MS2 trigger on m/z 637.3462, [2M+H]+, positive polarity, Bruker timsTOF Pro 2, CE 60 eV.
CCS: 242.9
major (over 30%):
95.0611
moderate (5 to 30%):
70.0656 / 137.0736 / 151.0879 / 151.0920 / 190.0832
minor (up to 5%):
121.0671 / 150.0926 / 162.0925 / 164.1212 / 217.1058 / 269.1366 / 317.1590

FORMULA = C16H22N4O3
GROUPS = methoxy; urea; pyrrolidine; furan; pyrazole
NAME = 2-[5-(methoxymethyl)furan-2-yl]-N-[(1-methyl-1H-pyrazol-4-yl)methyl]pyrrolidine-1-carboxamide
SMILES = COCc1ccc(C2CCCN2C(=O)NCc2cnn(C)c2)o1
